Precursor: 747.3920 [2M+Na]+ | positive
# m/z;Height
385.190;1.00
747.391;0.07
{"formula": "C20H27FN2O3", "instrument": "Bruker timsTOF Pro 2", "collision_energy": "20 eV", "ccs": "270.5"}
